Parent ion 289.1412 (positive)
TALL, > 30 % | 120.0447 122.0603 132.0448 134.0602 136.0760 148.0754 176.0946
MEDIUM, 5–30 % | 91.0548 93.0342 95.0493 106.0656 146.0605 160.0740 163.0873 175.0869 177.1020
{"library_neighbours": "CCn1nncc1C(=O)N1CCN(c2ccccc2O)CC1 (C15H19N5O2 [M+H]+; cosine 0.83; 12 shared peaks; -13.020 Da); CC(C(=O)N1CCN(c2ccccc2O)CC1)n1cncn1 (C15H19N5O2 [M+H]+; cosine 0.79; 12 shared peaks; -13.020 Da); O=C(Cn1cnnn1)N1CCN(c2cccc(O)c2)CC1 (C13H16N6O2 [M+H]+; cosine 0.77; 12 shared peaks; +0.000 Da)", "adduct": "[M+H]+", "candidate_formulas": "C13H16N6O2 (+1.6 ppm), C7H22Cl2N8 (-1.8 ppm), C11H21N4O3P (-4.2 ppm), C7H18F2N6O4 (-6.4 ppm), C10H22F2N2O3S (+7.0 ppm); 27 CHNOPSFCl formulas within 10 ppm", "formula": "C13H16N6O2", "fragments": "175.0869 C10H11N2O+; 148.0754 C9H10NO+; 136.0760 C8H10NO+; 134.0602 C8H8NO+; 132.0448 C8H6NO+; 122.0603 C7H8NO+; 120.0447 C7H6NO+; 106.0656 C7H8N+", "groups": "amide, phenol, aniline nitrogen, benzene ring, piperazine", "smiles": "c1cccc(N2CCN(C(=O)Cn3cnnn3)CC2)c1O", "name": "1-[4-(2-hydroxyphenyl)piperazin-1-yl]-2-(1H-1,2,3,4-tetrazol-1-yl)ethan-1-one", "instrument": "Bruker timsTOF Pro 2", "collision_energy": "40 eV", "ccs": "164.5"}
